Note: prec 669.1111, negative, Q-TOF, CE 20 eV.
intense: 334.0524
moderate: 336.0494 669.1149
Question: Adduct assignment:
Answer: [2M-H]-
Question: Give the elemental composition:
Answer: C13H18ClNO5S
